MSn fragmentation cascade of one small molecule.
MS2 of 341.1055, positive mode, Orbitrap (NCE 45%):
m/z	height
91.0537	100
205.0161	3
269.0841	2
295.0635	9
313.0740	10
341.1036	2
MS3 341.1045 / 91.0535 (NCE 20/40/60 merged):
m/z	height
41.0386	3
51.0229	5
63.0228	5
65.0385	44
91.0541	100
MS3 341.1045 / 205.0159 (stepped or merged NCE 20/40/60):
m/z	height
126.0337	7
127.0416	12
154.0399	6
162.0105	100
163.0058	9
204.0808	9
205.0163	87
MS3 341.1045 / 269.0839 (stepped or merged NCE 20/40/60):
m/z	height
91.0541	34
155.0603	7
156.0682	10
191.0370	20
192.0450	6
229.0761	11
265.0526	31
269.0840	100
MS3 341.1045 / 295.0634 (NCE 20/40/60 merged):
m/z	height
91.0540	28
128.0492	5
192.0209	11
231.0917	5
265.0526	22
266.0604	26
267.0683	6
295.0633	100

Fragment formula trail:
C19H18ClN2O2+, minus C12H11ClN2O2 gives C7H7+
C19H18ClN2O2+, minus C9H12O gives C10H6ClN2O+
C19H18ClN2O2+, minus C3H4O2 gives C16H14ClN2+
C19H18ClN2O2+, minus C2H6O gives C17H12ClN2O+
Question: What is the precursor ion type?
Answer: [M+H]+
Question: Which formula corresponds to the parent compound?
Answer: C19H17ClN2O2
Question: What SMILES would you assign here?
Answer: CCOC(=O)c1cnc2c(Cl)cccc2c1NCc1ccccc1
